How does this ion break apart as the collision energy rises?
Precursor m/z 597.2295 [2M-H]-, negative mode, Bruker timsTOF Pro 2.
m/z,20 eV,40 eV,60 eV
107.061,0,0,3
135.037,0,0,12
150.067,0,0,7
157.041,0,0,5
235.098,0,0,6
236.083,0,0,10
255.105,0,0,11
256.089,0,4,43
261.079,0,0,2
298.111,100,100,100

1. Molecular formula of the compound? C15H14FN5O
2. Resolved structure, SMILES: N1(c2ccc(C#N)cc2F)CCC(c2cc(O)nc(N)n2)C1
3. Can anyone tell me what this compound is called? 4-[3-(2-amino-6-hydroxypyrimidin-4-yl)pyrrolidin-1-yl]-3-fluorobenzonitrile
